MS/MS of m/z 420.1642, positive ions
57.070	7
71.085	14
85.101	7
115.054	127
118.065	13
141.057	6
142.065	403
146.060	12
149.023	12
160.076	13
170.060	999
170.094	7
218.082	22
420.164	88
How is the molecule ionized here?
[M+H]+
Possible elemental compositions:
C20H20F3N5O2 (0.0 ppm), C25H23ClFN3 (+1.1 ppm), C16H32Cl2FN3O2S (-1.7 ppm), C15H21ClF3N9 (+2.1 ppm), C17H27ClFN5O2S (+2.7 ppm); 72 CHNOPSFCl formulas within 5 ppm
So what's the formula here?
C20H20F3N5O2
Peak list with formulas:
170.060 C11H8NO+, 142.065 C10H8N+
Best-matching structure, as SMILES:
Cn1c(C(F)(F)F)nn(C2CCN(C(=O)c3ccc(-n4cccc4)cc3)CC2)c1=O
Instrument:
Orbitrap ID-X
Collision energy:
merged NCE 20/30/60
